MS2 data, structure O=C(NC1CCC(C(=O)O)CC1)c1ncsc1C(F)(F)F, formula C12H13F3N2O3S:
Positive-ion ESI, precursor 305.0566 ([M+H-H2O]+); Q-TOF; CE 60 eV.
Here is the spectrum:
intense [> 30 %]:
124.9672 151.9784 179.9731
moderate [5–30 %]:
68.9945 79.0538 81.0696 153.9735
faint [≤ 5 %]:
77.0383 92.9942 136.9816 152.9606
